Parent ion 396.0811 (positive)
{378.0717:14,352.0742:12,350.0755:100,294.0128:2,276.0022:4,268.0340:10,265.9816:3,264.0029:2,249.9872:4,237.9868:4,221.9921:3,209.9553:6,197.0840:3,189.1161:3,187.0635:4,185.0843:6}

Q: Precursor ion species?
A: [M+H]+
Q: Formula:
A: C18H22BrNO4
Q: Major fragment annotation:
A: 378.0717 C18H21BrNO3+; 350.0755 C17H21BrNO2+; 268.0340 C12H15BrNO+; 209.9553 C8H5BrNO+; 185.0843 C12H11NO+
Q: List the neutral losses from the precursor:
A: H2O (water) to 378.0717, CH2O2 (formic acid (or H2O + CO)) to 350.0755
Q: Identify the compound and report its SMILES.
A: CC(CC(=O)O)CC(=O)N1CC2(CCOCC2)c2ccc(Br)cc21
Q: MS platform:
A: Bruker timsTOF Pro 2
Q: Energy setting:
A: 40 eV
Q: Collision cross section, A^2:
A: 186.2
